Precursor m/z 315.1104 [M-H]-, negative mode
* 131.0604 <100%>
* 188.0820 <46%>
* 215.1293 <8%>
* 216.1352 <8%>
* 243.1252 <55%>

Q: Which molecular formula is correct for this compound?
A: C15H16N4O4
Q: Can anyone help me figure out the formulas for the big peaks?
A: 243.1252 C13H15N4O-, 215.1293 C12H15N4-, 188.0820 C10H10N3O-, 131.0604 C8H7N2-
Q: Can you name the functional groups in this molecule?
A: carboxylic acid; amide; benzene ring; piperazine; pyrazole
Q: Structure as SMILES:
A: Cn1nc(C(=O)N2CCN(C(=O)C(=O)O)CC2)c2ccccc21
Q: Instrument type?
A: Bruker timsTOF Pro 2
Q: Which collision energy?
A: 20 eV
Q: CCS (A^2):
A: 249.7
